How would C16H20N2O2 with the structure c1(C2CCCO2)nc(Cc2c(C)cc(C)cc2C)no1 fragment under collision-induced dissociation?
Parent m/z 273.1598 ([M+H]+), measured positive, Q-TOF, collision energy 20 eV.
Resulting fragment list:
133.102  30 C10H13+, 160.100  11 C10H12N2+, 175.124  100 C11H15N2+, 273.161  6 C16H21N2O2+
Collision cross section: 162.2
